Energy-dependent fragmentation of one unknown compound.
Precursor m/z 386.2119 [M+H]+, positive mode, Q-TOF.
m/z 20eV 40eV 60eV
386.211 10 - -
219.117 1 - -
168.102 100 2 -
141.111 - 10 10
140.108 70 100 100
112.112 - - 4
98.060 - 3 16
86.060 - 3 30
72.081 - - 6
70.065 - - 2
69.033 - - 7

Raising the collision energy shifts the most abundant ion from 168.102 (C9H14NO2+) to 140.108 (C8H14NO+).
FORMULA	C18H31N3O4S
SMILES	CC(C)C(C(=O)N1CCC(S(=O)(=O)N2CCCC2)CC1)N1CCCC1=O
